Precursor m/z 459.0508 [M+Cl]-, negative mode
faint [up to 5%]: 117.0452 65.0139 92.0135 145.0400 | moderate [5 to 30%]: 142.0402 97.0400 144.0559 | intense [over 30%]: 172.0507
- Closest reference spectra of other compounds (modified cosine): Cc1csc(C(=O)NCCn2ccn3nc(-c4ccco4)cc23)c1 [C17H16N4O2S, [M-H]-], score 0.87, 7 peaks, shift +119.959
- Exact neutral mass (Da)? 424.0817
- Candidate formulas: C18H15F3N4O3S (-0.7 ppm), C11H12F4N10O2S (+2.9 ppm), C11H21FN2O12S (+3.5 ppm), C15H22ClF5N2S2 (-4.5 ppm), C10H23Cl2N6O6P (+4.8 ppm); 141 CHNOPSFCl formulas within 5 ppm
- Which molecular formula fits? C18H15F3N4O3S
- RDBE: 12
- Can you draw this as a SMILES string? O=S(=O)(NCCn1ccn2nc(-c3ccco3)cc12)c1ccc(C(F)(F)F)cc1
- Which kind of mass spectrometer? Orbitrap ID-X
- Collision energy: NCE 60%
